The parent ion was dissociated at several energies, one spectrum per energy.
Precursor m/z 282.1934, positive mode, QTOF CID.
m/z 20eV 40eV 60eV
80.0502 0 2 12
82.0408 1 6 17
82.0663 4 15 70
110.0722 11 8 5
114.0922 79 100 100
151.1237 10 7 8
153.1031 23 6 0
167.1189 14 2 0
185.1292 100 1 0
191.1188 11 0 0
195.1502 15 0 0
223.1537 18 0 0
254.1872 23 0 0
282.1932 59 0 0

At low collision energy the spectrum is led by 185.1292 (C9H17N2O2+); at high energy, 114.0922 (C6H12NO+) takes over.
What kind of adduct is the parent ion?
[M+H]+
Annotate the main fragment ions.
185.1292 C9H17N2O2+, 167.1189 C9H15N2O+, 153.1031 C8H13N2O+, 151.1237 C9H15N2+, 114.0922 C6H12NO+, 110.0722 C5H8N3+, 82.0663 C5H8N+, 82.0408 C3H4N3+
What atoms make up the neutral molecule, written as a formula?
C13H23N5O2
Molecular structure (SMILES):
CCn1nncc1CN1CCCC1(COC)C(=O)NC
